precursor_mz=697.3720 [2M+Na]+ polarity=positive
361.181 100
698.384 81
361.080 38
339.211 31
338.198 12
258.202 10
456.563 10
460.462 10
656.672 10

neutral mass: 337.1903
formula: C19H23N5O
instrument: Bruker timsTOF Pro 2
collision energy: 20 eV
ccs: 274.8
